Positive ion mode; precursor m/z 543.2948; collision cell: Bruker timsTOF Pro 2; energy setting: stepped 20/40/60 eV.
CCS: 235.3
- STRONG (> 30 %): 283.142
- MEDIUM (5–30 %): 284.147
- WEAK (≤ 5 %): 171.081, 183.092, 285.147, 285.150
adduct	[2M+Na]+
formula	C15H20N2O2
smiles	CC(C)C(O)C(=O)N(C)Cc1cccc2[nH]ccc12
name	(2S)-2-hydroxy-N-[(1H-indol-4-yl)methyl]-N,3-dimethylbutanamide
